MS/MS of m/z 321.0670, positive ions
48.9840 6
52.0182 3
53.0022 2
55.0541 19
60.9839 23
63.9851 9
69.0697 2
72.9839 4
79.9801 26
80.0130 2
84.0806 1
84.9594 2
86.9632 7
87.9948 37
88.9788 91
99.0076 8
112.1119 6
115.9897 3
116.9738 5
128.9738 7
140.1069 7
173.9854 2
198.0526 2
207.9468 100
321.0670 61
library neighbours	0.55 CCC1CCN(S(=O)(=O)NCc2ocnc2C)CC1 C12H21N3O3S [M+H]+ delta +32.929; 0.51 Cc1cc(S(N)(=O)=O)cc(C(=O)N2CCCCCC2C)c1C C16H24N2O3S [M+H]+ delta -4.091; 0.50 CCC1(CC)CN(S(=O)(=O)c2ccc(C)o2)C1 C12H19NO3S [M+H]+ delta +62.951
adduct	[M+H]+
candidate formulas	C12H17ClN2O4S (-0.1 ppm), C20H13ClO2 (-2.1 ppm), C13H12F4N2OS (-2.9 ppm), C21H8N2O2 (+3.6 ppm); 44 CHNOPSFCl formulas within 5 ppm
formula	C12H17ClN2O4S
smiles	o1c(S(N)(=O)=O)cc(C(=O)N2CCCC(CC)C2)c1Cl
instrument	Orbitrap ID-X, MSn scans merged into one pseudo-MS2
collision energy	merged NCE 20/40/45/60
